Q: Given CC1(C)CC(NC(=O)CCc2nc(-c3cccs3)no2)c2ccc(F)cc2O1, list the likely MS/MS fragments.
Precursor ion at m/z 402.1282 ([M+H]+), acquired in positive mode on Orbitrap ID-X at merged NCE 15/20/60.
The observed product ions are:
abundant	179.0867
less abundant	109.0447	125.0396	137.0396	151.0553
low abundance	100.0391	123.0603	151.0917	164.0632	224.0492
